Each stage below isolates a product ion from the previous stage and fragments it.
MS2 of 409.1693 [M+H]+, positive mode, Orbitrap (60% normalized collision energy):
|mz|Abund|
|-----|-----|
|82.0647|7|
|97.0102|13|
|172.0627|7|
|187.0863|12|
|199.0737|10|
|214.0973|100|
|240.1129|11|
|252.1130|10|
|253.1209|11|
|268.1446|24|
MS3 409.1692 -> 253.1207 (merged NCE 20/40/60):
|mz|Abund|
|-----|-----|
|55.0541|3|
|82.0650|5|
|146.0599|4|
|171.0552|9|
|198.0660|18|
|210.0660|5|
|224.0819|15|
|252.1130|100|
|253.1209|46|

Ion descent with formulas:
C22H25N4O2S+ -(C7H10NOS)-> C15H15N3O+
formula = C22H24N4O2S
smiles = COc1ccccc1-c1ccc(N2CCC(NC(=O)Cc3ccsc3)CC2)nn1
